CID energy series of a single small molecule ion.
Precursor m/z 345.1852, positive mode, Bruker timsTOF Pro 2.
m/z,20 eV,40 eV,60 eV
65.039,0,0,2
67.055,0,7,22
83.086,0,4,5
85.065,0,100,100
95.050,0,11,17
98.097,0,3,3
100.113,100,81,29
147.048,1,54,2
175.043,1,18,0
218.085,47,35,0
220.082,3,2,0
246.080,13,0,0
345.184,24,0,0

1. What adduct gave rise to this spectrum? [M+H]+
2. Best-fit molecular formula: C16H28N2O4S
3. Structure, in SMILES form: CC(NC(=O)C1(S(C)(=O)=O)CCCC1)C(=O)N1CCCCC1C
